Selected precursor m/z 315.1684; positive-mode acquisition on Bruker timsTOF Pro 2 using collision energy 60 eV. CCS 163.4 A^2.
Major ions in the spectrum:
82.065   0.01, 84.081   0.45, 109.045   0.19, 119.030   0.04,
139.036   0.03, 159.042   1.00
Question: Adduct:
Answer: [M+H]+
Question: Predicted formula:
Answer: C16H21F3N2O
Question: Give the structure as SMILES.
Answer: c1ccc(CC(C)C(=O)N2CCCC(N)C2)cc1C(F)(F)F
